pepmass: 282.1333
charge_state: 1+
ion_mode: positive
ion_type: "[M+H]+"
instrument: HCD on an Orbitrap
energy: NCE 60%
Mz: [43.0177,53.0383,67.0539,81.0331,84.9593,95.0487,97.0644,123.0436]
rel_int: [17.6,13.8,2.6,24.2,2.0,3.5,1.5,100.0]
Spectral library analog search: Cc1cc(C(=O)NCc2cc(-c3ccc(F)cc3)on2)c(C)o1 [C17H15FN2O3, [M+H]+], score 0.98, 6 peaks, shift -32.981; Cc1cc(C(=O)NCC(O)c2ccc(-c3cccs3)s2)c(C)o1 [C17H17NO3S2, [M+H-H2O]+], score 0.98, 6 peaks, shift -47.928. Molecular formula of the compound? C14H19NO5. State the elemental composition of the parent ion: C14H20NO5+. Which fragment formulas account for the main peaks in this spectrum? 123.0436 C7H7O2+; 95.0487 C6H7O+; 81.0331 C5H5O+; 53.0383 C4H5+; 43.0177 C2H3O+. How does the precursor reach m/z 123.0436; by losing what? C7H13NO3. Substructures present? carboxylic acid; amide; furan. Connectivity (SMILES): Cc1cc(C(=O)NCC2(C(=O)O)CCOCC2)c(C)o1.
